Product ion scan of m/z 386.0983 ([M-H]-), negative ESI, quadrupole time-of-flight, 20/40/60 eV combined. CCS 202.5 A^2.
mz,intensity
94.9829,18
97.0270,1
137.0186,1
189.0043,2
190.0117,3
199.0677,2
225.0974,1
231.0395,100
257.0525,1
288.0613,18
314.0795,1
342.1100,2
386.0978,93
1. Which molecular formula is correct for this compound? C19H18FN3O3S
2. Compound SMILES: Cc1nn(-c2ccc(F)cc2)c2sc(C(=O)N(C)C3CC(C(=O)O)C3)cc12
3. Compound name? (1s,3s)-3-[N-methyl-1-(4-fluorophenyl)-3-methyl-1H-thieno[2,3-c]pyrazole-5-amido]cyclobutane-1-carboxylic acid
